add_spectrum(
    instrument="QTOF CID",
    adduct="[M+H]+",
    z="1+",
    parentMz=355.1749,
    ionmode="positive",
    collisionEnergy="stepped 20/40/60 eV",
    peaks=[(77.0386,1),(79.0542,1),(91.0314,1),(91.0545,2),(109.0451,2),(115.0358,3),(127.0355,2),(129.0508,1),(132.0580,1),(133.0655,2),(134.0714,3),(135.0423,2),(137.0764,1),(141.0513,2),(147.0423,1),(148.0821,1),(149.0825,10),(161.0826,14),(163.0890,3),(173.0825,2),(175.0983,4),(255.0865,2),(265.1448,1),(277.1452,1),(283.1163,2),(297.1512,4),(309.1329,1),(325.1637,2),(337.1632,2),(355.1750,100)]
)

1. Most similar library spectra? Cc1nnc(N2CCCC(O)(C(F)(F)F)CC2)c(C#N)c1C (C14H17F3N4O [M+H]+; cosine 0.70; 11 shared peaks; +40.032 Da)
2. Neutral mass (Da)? 354.1667
3. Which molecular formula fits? C17H21F3N4O
4. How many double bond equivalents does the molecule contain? 8
5. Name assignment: 5,6-dimethyl-3-[5-(trifluoromethyl)-9-oxa-2-azaspiro[5.5]undecan-2-yl]pyridazine-4-carbonitrile
6. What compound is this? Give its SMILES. Cc1nnc(N2CCC(C(F)(F)F)C3(CCOCC3)C2)c(C#N)c1C
